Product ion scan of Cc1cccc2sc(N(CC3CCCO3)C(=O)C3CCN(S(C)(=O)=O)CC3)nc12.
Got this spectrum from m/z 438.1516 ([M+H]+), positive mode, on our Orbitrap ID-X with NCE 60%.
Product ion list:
Tall [over 30%]: 84.081	165.048	162.058	249.106 | Medium [5 to 30%]: 108.011	85.065	82.065	67.054	177.048	83.073 | Short [up to 5%]: 55.054	203.064	57.070	56.049	43.018
